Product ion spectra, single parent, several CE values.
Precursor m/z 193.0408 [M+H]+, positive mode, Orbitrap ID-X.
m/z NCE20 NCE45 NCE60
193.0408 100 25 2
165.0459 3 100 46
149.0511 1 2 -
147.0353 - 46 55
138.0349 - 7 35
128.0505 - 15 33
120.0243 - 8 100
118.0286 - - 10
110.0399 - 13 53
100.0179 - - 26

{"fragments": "165.0459 C8H6FN2O+; 147.0353 C8H4FN2+", "formula": "C9H5FN2O2", "smiles": "O=C(O)c1ccnc2cc(F)cnc12", "name": "7-fluoro-1,5-naphthyridine-4-carboxylic acid"}
